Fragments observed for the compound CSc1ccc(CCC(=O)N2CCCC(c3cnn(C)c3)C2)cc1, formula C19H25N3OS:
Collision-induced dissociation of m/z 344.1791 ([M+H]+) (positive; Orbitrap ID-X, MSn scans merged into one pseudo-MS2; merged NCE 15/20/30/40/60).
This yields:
strong (>30%): 95.0601 [C5H7N2+] 137.0418 [C8H9S+] 166.1338 [C9H16N3+] 344.1787 [C19H26N3OS+]
medium (5-30%): 70.0649 [C4H8N+] 84.0804 [C5H10N+] 121.0758 [C7H9N2+] 149.1072 [C9H13N2+]
weak (<5%): 67.0539 [C5H7+] 83.0600 [C4H7N2+] 108.0805 [C7H10N+] 122.0183 [C7H6S+] 136.0340 [C8H8S+] 137.1072 [C8H13N2+]
